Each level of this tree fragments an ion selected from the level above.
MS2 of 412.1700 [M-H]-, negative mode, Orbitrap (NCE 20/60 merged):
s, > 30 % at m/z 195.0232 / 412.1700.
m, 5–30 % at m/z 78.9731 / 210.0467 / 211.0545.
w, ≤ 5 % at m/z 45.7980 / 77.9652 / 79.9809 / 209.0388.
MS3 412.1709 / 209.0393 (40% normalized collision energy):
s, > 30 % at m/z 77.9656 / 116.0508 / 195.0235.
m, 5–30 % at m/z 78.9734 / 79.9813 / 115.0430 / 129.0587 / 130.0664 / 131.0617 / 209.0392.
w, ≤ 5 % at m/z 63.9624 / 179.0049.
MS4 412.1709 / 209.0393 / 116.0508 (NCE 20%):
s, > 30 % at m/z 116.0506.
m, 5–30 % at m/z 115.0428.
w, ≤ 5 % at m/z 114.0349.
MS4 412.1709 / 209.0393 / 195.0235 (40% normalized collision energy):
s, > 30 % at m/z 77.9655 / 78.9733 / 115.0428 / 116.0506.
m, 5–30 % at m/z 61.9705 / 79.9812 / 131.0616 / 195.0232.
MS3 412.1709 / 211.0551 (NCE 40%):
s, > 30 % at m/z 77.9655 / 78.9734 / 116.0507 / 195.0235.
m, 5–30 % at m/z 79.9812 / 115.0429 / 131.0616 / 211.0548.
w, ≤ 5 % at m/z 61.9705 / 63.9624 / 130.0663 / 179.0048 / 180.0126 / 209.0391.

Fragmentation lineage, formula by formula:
C22H26N3O3S-, minus C13H17NO gives C9H9N2O2S-, minus CH3NO2S gives C8H6N-
C22H26N3O3S-, minus C13H17NO gives C9H9N2O2S-, minus CH2 gives C8H7N2O2S-
Formula	C22H27N3O3S
Smiles	Cc1cc(C)c2c(c1)N(CC(=O)N1c3ccc(S(N)(=O)=O)cc3CC1C)CCC2
